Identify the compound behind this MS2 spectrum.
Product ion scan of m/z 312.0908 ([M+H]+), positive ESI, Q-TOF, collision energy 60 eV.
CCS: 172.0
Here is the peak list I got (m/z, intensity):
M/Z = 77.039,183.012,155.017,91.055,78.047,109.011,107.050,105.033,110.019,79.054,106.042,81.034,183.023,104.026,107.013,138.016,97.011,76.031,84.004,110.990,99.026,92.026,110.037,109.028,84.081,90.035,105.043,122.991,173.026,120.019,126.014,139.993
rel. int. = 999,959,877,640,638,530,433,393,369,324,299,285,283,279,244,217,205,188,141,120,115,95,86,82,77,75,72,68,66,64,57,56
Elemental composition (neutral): C14H17NO5S. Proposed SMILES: CS(=O)(=O)c1cccc(C(=O)N2CCCC(C(=O)O)C2)c1.
